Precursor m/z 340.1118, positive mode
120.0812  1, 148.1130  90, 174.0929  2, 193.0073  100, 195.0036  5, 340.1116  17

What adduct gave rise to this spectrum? [M+H]+. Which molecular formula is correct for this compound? C18H17N3O2S. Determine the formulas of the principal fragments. 193.0073 C8H5N2O2S+; 148.1130 C10H14N+. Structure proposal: CSc1[nH]c(=O)c(C(=O)N2CCCc3cc(C)ccc32)cc1C#N. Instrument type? Bruker timsTOF Pro 2. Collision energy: 20 eV. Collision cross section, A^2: 178.2.
